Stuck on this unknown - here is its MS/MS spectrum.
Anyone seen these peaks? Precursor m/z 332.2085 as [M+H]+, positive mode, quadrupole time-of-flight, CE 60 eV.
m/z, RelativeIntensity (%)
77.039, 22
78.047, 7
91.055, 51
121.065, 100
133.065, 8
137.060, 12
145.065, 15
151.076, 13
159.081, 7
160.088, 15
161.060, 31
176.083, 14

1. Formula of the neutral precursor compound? C17H25N5O2
2. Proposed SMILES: CCCn1nnnc1CN1CCCC1c1cc(OC)ccc1OC
